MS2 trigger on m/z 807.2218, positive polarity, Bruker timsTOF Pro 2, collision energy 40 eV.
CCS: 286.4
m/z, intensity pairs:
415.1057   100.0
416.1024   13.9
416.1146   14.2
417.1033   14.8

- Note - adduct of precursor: [2M+Na]+
- Anyone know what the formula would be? C17H20N4O5S
